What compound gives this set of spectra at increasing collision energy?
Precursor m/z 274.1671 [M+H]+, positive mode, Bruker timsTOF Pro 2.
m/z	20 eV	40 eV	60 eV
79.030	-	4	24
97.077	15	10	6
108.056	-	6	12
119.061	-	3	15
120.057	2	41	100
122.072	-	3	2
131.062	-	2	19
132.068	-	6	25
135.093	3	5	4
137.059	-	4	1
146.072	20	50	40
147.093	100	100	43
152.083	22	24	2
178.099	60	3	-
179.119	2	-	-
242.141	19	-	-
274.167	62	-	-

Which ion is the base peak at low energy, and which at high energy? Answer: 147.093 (C9H11N2+) and 120.057 (C6H6N3+), respectively.
FRAGMENTS	242.141 C13H16N5+, 178.099 C9H12N3O+, 152.083 C7H10N3O+, 147.093 C9H11N2+, 146.072 C8H8N3+, 132.068 C8H8N2+, 131.062 C8H7N2+, 120.057 C6H6N3+
FORMULA	C14H19N5O
SMILES	COC1CC(c2nc(C)c(C)[nH]2)N(c2ncccn2)C1
NAME	2-[(2S,4R)-2-(4,5-dimethyl-1H-imidazol-2-yl)-4-methoxypyrrolidin-1-yl]pyrimidine
